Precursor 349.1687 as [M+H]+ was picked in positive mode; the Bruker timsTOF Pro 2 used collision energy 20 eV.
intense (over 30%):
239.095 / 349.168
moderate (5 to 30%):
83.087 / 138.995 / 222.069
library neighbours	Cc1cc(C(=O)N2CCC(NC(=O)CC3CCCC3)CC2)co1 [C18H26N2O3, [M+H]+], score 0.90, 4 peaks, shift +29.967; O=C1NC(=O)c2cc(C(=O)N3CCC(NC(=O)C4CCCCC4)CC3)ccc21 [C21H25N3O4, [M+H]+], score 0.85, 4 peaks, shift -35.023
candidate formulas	C16H26ClFN2O3 (-0.5 ppm), C12H25ClN8S (+0.8 ppm), C19H25ClN2O2 (+2.8 ppm), C17H21F5N2 (-3.1 ppm); 57 CHNOPSFCl formulas within 10 ppm
formula	C19H25ClN2O2
fragments	239.095 C12H16ClN2O+; 222.069 C12H13ClNO+; 138.995 C7H4ClO+; 83.087 C6H11+
smiles	O=C(NC1CCN(C(=O)c2ccccc2Cl)CC1)C1CCCCC1
